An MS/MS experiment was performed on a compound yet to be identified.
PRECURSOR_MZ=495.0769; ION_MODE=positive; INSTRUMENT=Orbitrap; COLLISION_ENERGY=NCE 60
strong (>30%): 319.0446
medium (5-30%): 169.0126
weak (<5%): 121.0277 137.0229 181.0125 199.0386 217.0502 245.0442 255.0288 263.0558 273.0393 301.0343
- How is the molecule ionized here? [M+H]+
- Uncharged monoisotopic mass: 494.0697
- Formula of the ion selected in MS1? C21H19O14+
- Interpreted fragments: 319.0446 C15H11O8+, 301.0343 C15H9O7+, 273.0393 C14H9O6+
- Note: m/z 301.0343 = C15H9O7+
- Mass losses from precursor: C6H8O6 (an anhydro-hexuronic acid) to 319.0446
- Neutral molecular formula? C21H18O14
- Anyone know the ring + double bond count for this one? 13
- Predicted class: Phenylpropanoids and polyketides / Flavonoids
- Which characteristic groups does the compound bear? carboxylic acid, phenol, alcohol, glycoside, benzene ring
- SMILES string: O=C(O)C1OC(Oc2c(O)cc(O)c3c(=O)c(O)c(-c4ccc(O)c(O)c4)oc23)C(O)C(O)C1O
- Compound: Hibifolin
- Taxonomic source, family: Malvaceae
